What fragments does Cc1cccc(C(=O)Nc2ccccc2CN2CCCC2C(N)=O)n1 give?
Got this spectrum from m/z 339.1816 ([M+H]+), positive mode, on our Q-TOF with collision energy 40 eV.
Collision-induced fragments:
> 30 %	225.1030
5–30 %	92.0498; 106.0657; 197.1084
≤ 5 %	120.0449; 132.0451; 182.0854
CCS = 180.7
